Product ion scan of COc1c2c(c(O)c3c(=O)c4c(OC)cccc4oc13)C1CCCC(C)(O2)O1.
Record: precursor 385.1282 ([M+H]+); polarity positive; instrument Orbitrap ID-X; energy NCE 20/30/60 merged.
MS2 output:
{239.0473, 18} / {281.0581, 62} / {297.0400, 42} (C16H9O6+) / {299.0688, 25} / {301.0711, 32} (C16H13O6+) / {312.0634, 28} (C17H12O6+) / {327.0867, 93} (C18H15O6+) / {385.1294, 100} (C21H21O7+)
